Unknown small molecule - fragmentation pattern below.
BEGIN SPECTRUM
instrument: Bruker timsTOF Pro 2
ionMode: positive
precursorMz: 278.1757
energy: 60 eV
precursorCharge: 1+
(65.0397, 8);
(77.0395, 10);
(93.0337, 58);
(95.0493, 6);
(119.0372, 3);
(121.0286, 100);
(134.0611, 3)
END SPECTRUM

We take [M+H]+, so the intact neutral weighs 278.1757 - 1.0073 = 277.1684 Da.
9 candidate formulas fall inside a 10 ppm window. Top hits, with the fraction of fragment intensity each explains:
C9H23N7OS -0.2 ppm, 61%
C16H23NO3 +2.3 ppm, 100%
C11H24ClN5O +5.4 ppm, 55%
C10H24N5O2P +6.0 ppm, 62%
Scoring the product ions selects C16H23NO3 (mass error +2.3 ppm, RDBE 6).
Key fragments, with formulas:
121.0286 C7H5O2+, loss of C9H19NO
95.0493 C6H7O+, loss of C10H17NO2
93.0337 C6H5O+, loss of C10H19NO2
77.0395 C6H5+, loss of C10H19NO3; phenyl
65.0397 C5H5+, loss of C11H19NO3
Possible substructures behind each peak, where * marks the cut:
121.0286 *Oc1ccc(C(*)=O)cc1
95.0493 *Oc1ccc(*)cc1
93.0337 *Oc1ccc(*)cc1
77.0395 *c1ccc(*)cc1
Assigned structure CNC(=O)c1ccc(OC2CC(OC(C)(C)C)C2)cc1; molecular formula C16H23NO3.
